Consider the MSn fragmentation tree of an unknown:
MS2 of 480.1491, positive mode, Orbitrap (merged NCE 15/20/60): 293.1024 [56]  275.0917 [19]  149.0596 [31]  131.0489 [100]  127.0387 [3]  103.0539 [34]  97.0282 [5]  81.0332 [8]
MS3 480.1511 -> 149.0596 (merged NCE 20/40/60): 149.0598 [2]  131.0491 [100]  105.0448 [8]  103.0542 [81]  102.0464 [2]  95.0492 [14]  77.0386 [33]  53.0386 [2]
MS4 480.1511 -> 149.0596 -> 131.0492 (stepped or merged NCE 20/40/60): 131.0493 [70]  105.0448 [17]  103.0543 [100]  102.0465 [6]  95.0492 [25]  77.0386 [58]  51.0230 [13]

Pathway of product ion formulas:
C22H26NO11+ -(C13H17NO9)-> C9H9O2+ -(H2O)-> C9H7O+
1. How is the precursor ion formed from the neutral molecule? [M+NH4]+
2. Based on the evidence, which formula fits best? C22H22O11
3. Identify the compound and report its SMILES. O=C(C=Cc1ccccc1)OCC1OC(OC(=O)c2cc(O)c(O)c(O)c2)C(O)C(O)C1O
4. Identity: 1-O-Galloyl-6-O-cinnamoylglucose
